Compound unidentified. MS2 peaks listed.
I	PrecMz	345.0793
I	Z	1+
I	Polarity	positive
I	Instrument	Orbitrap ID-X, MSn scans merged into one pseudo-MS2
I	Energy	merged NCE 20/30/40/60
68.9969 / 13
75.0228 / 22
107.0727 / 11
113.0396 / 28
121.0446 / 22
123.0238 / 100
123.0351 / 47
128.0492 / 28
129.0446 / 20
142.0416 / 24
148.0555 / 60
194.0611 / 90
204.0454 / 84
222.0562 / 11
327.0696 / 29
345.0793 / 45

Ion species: [M+H]+. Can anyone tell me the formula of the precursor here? C18H15ClFN2O2+. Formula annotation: C18H14ClFN2O2. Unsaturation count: 12. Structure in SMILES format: Cc1c(Cl)cccc1NC(=O)Cc1cc(-c2ccc(F)cc2)on1.
